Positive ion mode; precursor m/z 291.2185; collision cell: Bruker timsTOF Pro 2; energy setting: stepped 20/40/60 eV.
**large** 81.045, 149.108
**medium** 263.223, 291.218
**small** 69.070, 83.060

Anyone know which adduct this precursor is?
[M+H]+
Molecule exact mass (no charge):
290.2107
PRECURSOR_FORMULA:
C16H27N4O+
Which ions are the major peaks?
263.223 C15H27N4+, 149.108 C9H13N2+, 81.045 C4H5N2+
Assignment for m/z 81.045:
C4H5N2+
Which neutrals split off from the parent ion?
CO (carbon monoxide) to 263.223
What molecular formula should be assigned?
C16H26N4O
Unsaturation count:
6
Groups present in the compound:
lactam, tertiary amine, piperazine, pyrazole
Predicted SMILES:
CC(C)C1C(=O)NCCN1Cc1ccn(C2CCCC2)n1
